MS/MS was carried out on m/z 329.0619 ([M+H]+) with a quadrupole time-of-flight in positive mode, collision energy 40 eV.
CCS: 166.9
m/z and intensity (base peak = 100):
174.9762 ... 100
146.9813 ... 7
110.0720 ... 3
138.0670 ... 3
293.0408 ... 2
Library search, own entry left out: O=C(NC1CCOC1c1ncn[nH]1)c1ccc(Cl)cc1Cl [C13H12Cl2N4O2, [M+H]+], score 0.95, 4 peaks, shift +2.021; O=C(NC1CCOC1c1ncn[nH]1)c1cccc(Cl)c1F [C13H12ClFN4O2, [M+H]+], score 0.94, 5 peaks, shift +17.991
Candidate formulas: C13H11ClF2N4O2 (+2.3 ppm), C12H16Cl2F2N2O2 (-3.2 ppm), C18H14Cl2N2 (+3.7 ppm), C16H7F3N4O (-7.8 ppm), C7H16Cl2F2N4O4 (+9.0 ppm); 100 CHNOPSFCl formulas within 10 ppm
What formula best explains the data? C13H11ClF2N4O2
Molecular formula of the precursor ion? C13H12ClF2N4O2+
Which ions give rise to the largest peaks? 174.9762 C7H2ClF2O+, 146.9813 C6H2ClF2+
Name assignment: 2-chloro-4,5-difluoro-N-[(2R,3S)-2-(1H-1,2,4-triazol-5-yl)oxolan-3-yl]benzamide
Structure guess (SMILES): O=C(NC1CCOC1c1ncn[nH]1)c1cc(F)c(F)cc1Cl
